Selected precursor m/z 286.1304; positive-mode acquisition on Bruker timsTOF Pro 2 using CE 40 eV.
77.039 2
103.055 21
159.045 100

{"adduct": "[M+H]+", "formula": "C14H15N5O2", "fragments": "159.045 C10H7O2+, 103.055 C8H7+", "rdbe": "10", "smiles": "Cc1cccc2cc(C(=O)NCCCc3nn[nH]n3)oc12"}
